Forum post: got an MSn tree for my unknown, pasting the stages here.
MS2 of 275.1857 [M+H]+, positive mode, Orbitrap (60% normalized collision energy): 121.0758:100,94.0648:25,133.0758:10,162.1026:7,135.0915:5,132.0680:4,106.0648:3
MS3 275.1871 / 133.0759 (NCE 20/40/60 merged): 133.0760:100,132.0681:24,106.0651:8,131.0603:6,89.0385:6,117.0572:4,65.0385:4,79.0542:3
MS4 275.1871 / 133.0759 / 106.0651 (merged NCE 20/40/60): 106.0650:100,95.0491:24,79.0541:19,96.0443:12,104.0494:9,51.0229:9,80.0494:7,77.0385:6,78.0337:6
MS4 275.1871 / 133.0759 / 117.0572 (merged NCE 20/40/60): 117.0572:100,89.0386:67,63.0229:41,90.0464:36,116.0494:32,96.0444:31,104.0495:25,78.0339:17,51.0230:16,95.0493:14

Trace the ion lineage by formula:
C15H23N4O+, minus C7H14N2O gives C8H9N2+, minus CHN gives C7H8N+
C15H23N4O+, minus C7H14N2O gives C8H9N2+, minus H2N gives C8H7N+
FORMULA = C15H22N4O
SMILES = Nc1ccnc2c1CN(CC(=O)NCC1CCC1)CC2
